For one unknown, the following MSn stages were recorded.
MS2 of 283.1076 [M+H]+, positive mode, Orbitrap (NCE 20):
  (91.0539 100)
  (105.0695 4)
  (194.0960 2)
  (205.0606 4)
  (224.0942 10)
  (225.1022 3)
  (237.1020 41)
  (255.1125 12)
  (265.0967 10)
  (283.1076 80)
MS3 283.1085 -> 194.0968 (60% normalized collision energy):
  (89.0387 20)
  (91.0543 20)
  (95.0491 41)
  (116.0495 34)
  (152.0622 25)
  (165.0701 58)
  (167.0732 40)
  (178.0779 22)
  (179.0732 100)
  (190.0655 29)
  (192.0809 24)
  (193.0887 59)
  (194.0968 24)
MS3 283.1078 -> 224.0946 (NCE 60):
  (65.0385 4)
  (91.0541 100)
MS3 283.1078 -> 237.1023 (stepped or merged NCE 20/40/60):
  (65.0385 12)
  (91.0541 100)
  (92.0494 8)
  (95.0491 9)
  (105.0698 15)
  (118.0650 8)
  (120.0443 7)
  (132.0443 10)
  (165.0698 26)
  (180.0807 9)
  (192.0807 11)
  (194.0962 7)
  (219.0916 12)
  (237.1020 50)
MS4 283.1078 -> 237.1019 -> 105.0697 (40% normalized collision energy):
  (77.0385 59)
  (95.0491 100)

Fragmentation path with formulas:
C16H15N2O3+ -(C2H3O2)-> C14H12N2O+
C16H15N2O3+ -(CH2O2)-> C15H13N2O+
Q: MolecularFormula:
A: C16H14N2O3
Q: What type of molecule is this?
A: Indazoles
Q: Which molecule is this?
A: bendazac
Q: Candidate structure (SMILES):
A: O=C(O)COc1nn(Cc2ccccc2)c2ccccc12
